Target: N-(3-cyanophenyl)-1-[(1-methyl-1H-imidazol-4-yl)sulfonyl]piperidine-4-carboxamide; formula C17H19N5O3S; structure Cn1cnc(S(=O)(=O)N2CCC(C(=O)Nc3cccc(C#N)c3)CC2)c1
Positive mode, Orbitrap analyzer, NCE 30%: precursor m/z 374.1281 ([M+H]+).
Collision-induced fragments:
83.060|6% [C4H7N2+] 98.096|4% 110.060|9% [C6H8NO+] 129.012|6% [C4H5N2OS+] 131.027|17% 147.022|4% [C4H7N2O2S+] 162.033|11% [C4H8N3O2S+] 163.017|7% 174.033|53% [C5H8N3O2S+] 228.080|100% [C9H14N3O2S+] 256.075|57% [C10H14N3O3S+] 374.127|6% [C17H20N5O3S+]
